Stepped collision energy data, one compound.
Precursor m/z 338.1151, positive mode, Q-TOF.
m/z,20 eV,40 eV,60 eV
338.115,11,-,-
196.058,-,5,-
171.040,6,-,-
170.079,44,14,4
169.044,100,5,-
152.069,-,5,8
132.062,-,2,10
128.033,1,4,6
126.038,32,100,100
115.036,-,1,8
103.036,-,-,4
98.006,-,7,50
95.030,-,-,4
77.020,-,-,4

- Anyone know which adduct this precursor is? [M+H]+
- Neutral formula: C13H18F3N3O2S
- Predicted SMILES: CCC(NC(=O)N1CCC(O)(C(F)(F)F)CC1)c1nccs1
